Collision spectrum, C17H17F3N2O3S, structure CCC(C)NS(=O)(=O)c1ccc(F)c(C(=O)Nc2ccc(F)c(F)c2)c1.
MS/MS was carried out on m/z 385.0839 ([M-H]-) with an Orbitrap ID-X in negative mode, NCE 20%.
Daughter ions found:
DOMINANT (>30%) | 230.065; 385.082 [C17H16F3N2O3S-]
INTERMEDIATE (5-30%) | 365.075
MINOR (<5%) | 128.031 [C6H4F2N-]; 301.114
